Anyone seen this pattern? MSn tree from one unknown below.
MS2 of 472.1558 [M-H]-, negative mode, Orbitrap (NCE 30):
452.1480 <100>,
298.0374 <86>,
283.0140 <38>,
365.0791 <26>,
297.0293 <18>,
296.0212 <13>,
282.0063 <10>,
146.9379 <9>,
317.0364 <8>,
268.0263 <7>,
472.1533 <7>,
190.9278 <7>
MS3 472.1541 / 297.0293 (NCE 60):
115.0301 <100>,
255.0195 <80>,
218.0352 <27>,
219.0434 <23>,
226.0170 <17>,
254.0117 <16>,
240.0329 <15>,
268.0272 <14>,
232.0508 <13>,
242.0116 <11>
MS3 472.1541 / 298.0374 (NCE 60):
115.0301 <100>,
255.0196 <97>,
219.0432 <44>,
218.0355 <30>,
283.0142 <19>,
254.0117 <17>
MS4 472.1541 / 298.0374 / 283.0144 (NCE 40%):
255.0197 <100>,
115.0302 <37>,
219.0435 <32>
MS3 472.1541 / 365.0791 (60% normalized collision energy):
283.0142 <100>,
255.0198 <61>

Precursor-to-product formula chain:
C23H24ClFN5O3-, minus C4H10FNO gives C19H14ClN4O2-
Question: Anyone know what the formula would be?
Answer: C23H25ClFN5O3
Question: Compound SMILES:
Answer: CNC(=O)CN1CCC(Oc2cc3c(Nc4cccc(Cl)c4F)ncnc3cc2OC)CC1
Question: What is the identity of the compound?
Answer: Sapitinib
